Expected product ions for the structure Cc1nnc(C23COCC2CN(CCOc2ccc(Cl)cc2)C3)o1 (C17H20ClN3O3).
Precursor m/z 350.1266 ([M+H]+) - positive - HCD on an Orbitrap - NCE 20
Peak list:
mz[222.1237]=11 = C11H16N3O2+
mz[350.1259]=100 = C17H21ClN3O3+
